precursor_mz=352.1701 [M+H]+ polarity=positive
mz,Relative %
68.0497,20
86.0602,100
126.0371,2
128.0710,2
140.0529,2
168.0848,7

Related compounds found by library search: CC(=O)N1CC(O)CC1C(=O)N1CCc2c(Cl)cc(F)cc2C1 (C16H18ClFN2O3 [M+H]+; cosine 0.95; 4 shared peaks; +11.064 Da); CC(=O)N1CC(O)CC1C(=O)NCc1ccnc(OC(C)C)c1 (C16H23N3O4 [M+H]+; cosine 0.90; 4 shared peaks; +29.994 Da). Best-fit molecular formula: C17H25N3O3S. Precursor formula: C17H26N3O3S+. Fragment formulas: 168.0848 C9H14NS+, 86.0602 C4H8NO+, 68.0497 C4H6N+. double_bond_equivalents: 7. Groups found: amide, alcohol, piperidine, pyrrolidine, thiazole. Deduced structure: CCc1csc(C2CCCN(C(=O)C3CC(O)CN3C(C)=O)C2)n1. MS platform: Bruker timsTOF Pro 2. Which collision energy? 60 eV. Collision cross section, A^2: 176.7.
